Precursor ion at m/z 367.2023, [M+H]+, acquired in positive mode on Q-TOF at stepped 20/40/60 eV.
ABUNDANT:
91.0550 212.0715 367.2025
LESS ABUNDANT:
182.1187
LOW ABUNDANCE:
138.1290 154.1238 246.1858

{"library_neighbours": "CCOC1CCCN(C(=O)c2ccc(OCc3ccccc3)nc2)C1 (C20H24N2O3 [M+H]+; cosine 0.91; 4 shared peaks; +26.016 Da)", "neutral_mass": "366.1943", "candidate_formulas": "C13H28FN6O3P (+1.6 ppm), C22H26N2O3 (+1.9 ppm), C20H23FN6 (-4.9 ppm), C14H31ClN6OS (-5.0 ppm), C18H32ClFO4 (-6.3 ppm); 52 CHNOPSFCl formulas within 10 ppm", "formula": "C22H26N2O3", "fragments": "212.0715 C13H10NO2+; 182.1187 C10H16NO2+; 91.0550 C7H7+", "diagnostic_ions": "91.0550 = benzyl/tropylium", "smiles": "O=C(c1ccc(OCc2ccccc2)nc1)N1CCC(C2CCCO2)CC1", "name": "2-(benzyloxy)-5-[4-(oxolan-2-yl)piperidine-1-carbonyl]pyridine"}
